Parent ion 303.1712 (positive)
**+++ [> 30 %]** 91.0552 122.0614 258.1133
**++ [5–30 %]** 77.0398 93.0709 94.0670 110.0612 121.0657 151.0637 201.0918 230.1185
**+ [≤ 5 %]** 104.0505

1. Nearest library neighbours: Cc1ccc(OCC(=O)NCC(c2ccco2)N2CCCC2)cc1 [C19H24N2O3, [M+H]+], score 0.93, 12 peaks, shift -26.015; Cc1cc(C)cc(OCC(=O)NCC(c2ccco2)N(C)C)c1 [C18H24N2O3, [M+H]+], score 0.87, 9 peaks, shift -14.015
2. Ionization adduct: [M+H]+
3. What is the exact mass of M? 302.1630
4. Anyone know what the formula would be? C17H22N2O3
5. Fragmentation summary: 258.1133 C15H16NO3+; 230.1185 C14H16NO2+; 151.0637 C8H9NO2+; 122.0614 C7H8NO+; 121.0657 C8H9O+; 93.0709 C7H9+; 91.0552 C7H7+; 77.0398 C6H5+
6. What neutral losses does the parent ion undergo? C2H7N (dimethylamine or ethylamine) to 258.1133
7. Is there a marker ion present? 77.0398 = phenyl
8. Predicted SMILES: Cc1ccc(OCC(=O)NCC(c2ccco2)N(C)C)cc1
9. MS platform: Bruker timsTOF Pro 2
10. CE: 20/40/60 eV combined
11. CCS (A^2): 176.9
